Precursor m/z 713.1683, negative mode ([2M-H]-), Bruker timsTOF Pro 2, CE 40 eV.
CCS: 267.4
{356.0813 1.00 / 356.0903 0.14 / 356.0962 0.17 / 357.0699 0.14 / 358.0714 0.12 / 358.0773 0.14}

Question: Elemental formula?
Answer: C18H16ClN3O3
Question: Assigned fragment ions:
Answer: 356.0813 C18H15ClN3O3-
